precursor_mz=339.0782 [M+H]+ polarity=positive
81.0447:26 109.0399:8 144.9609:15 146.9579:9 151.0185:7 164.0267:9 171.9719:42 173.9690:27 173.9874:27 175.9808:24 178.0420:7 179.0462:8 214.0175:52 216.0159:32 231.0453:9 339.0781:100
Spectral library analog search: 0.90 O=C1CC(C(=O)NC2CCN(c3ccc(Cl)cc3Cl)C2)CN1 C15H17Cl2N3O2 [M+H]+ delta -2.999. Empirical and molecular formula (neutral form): C15H16Cl2N4O. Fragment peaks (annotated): 231.0453 C10H13Cl2N2+; 178.0420 C10H9ClN+; 173.9874 C7H6Cl2N+; 171.9719 C7H4Cl2N+; 164.0267 C9H7ClN+; 144.9609 C6H3Cl2+; 109.0399 C5H5N2O+; 81.0447 C4H5N2+. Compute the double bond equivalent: 9. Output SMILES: O=C(Cn1cccn1)NC1CCN(c2ccc(Cl)cc2Cl)C1. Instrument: Bruker timsTOF Pro 2. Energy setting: 20/40/60 eV combined. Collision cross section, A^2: 176.3.
